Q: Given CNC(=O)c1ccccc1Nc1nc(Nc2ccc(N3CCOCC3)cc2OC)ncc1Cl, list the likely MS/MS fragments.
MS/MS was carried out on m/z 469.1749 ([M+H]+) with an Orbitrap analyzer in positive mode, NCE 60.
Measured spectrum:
133.0519; 6 | 135.0675; 6 | 165.1020; 7 C9H13N2O+ | 191.0939; 3 | 193.1096; 4 | 275.0927; 2 | 302.0803; 2 C14H13ClN5O+ | 314.1038; 30 C18H12N5O+ | 360.1454; 7 C20H18N5O2+ | 372.1455; 100 C21H18N5O2+ | 388.1409; 5 C21H18N5O3+ | 403.1645; 4
